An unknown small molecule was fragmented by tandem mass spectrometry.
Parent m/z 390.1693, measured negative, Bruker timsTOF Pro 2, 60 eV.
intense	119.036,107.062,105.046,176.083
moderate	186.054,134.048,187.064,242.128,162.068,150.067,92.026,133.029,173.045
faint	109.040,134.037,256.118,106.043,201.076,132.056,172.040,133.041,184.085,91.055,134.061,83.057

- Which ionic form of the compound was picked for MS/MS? [M-H]-
- neutral_monoisotopic_mass: 391.1757
- Formula, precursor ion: C20H20N7O2-
- Identify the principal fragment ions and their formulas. 119.036 C5H3N4-, 107.062 C6H7N2-, 105.046 C6H5N2-
- formula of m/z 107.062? C6H7N2-
- Going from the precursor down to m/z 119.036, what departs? C15H17N3O2
- MolecularFormula: C20H21N7O2
- RDB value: 14
- Functional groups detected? amide, pyrrolidine, pyrazole
- Tentative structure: O=C(c1n[nH]c2c1CCC2)N1CC2CCCC2(c2nc(-c3cnccn3)no2)C1
